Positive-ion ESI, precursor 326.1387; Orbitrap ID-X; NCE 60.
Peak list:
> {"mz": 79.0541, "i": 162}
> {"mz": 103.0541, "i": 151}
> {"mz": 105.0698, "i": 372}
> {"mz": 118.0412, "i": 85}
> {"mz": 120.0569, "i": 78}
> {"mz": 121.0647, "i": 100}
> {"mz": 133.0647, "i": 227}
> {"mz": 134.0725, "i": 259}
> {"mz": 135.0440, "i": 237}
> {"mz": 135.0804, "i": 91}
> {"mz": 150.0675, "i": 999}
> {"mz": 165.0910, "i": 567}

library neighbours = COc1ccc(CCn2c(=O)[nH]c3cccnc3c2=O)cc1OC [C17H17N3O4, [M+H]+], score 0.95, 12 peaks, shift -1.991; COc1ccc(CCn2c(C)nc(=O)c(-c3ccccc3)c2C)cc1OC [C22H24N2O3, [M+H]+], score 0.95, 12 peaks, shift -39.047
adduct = [M+H]+
neutral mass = 325.1314
candidate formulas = C19H19NO4 (0.0 ppm), C10H21FN5O4P (-0.3 ppm), C12H19N7O2S (-2.1 ppm), C14H28ClNOS2 (+4.1 ppm); 23 CHNOPSFCl formulas within 5 ppm
formula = C19H19NO4
diagnostic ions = 121.0647 = methoxybenzyl
groups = methoxy, benzene ring
name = 4-{[2-(3,4-dimethoxyphenyl)ethyl]amino}-2H-chromen-2-one
smiles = C(Cc1ccc(OC)c(OC)c1)Nc1cc(=O)oc2ccccc12
